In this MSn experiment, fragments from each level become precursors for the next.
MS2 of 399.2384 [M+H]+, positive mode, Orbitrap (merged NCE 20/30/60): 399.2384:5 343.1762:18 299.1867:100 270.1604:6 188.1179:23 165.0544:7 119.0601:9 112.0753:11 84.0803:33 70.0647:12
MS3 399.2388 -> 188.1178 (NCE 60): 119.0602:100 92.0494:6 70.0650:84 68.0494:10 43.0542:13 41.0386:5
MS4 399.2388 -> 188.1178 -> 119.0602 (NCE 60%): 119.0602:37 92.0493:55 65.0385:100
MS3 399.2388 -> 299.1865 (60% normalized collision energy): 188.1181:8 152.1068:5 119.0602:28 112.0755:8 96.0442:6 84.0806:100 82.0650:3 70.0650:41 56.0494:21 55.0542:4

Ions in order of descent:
C22H31N4O3+ -(C11H17NO3)-> C11H14N3+ -(C4H7N)-> C7H7N2+
C22H31N4O3+ -(C5H8O2)-> C17H23N4O+
Question: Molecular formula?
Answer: C22H30N4O3
Question: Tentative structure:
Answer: CC(C)(C)OC(=O)N1CCCC(C(=O)N2CCC(n3cnc4ccccc43)C2)C1
